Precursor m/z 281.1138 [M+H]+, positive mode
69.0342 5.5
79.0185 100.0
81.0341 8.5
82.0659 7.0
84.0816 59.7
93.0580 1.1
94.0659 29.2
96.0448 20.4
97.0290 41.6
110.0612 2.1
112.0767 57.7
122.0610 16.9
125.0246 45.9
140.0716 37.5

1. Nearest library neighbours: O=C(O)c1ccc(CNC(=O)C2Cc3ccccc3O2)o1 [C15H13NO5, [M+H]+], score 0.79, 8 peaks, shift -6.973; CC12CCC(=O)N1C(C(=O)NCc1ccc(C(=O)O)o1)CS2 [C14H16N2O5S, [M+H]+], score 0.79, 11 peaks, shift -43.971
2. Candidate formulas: C13H16N2O5 (+2.1 ppm), C11H21O6P (-3.8 ppm), C13H25ClS2 (-7.5 ppm); 26 CHNOPSFCl formulas within 10 ppm
3. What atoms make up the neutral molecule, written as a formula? C13H16N2O5
4. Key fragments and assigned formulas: 112.0767 C6H10NO+, 84.0816 C5H10N+, 79.0185 C5H3O+
5. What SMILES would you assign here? CN1CCC(C(=O)NCc2ccc(C(=O)O)o2)CC1=O
6. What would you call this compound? 5-{[(1-methyl-2-oxopiperidin-4-yl)formamido]methyl}furan-2-carboxylic acid
7. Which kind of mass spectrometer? Bruker timsTOF Pro 2
8. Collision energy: 60 eV
9. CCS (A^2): 158.4
